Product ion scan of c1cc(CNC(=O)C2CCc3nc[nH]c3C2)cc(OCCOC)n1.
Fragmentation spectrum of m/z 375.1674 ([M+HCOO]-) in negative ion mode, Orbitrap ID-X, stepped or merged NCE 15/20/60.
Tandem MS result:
m/z	abundance	annotation
44.9977	14
93.0451	66	C5H5N2-
121.0763	2	C7H9N2-
235.1080	3	C12H15N2O3-
271.1189	5	C14H15N4O2-
329.1620	100	C17H21N4O3-
